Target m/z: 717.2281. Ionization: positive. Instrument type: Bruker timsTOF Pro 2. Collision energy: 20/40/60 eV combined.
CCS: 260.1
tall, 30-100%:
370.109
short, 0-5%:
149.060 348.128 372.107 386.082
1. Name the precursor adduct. [2M+Na]+
2. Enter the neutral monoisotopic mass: 347.1191
3. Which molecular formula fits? C18H21NO4S
4. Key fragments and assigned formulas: 370.109 C18H21NNaO4S+
5. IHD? 9
6. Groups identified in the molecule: carboxylic acid; sulfonamide; benzene ring
7. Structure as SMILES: Cc1cc(C)c(S(=O)(=O)NCc2ccccc2CC(=O)O)c(C)c1
8. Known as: 2-{2-[(2,4,6-trimethylbenzenesulfonamido)methyl]phenyl}acetic acid
